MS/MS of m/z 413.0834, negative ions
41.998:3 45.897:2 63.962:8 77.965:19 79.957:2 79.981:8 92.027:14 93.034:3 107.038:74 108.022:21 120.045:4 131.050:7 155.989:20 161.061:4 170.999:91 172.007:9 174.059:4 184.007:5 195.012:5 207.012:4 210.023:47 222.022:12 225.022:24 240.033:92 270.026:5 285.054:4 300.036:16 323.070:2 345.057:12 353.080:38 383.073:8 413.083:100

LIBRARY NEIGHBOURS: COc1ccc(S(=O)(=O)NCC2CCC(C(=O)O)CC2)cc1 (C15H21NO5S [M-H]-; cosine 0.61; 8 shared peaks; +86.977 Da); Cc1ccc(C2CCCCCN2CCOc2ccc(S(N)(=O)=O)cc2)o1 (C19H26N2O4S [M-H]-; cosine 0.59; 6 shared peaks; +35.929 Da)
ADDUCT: [M-H]-
NEUTRAL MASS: 414.0919
FORMULA: C17H22N2O6S2
FRAGMENTS: 353.080 C15H17N2O6S-; 240.033 C10H10NO4S-; 225.022 C10H9O4S-; 210.023 C9H8NO3S-; 170.999 C6H5NO3S-
CLASS: Benzenoids > Benzene and substituted derivatives
NAME: Apratastat
SMILES: CC1(C)SCCN(S(=O)(=O)c2ccc(OCC#CCO)cc2)C1C(=O)NO
INSTRUMENT: Orbitrap ID-X, MSn scans merged into one pseudo-MS2
COLLISION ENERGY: stepped or merged NCE 20/30/40/60
